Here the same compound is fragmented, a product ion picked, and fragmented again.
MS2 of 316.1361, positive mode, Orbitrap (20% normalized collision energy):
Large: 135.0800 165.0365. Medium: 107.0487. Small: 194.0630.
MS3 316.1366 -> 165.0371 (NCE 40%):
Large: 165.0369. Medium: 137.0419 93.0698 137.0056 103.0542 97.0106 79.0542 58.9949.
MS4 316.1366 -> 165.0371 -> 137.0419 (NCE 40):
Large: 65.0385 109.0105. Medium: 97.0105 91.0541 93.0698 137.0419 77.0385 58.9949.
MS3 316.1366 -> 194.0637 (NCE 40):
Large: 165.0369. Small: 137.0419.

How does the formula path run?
C18H22NO2S+ -(C9H13NO)-> C9H9OS+ -(CO)-> C8H9S+
C18H22NO2S+ -(C8H10O)-> C10H12NOS+
Question: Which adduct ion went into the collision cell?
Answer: [M+H]+
Question: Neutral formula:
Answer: C18H21NO2S
Question: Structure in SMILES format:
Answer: CCOc1ccc(CNC(=O)c2cc3c(s2)CCCC3)cc1
